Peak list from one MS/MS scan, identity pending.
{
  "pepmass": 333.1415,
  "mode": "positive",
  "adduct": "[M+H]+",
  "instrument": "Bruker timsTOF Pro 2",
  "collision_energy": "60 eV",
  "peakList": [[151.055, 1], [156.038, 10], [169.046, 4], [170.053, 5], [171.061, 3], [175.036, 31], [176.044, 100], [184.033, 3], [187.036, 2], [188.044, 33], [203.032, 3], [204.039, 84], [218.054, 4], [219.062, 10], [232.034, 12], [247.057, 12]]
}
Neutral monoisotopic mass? 332.1336. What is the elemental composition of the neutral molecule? C18H18F2N2O2. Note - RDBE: 10. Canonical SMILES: COc1ccc(-c2ccc(C(=O)N3CCC(N)C3)c(F)c2)c(F)c1.
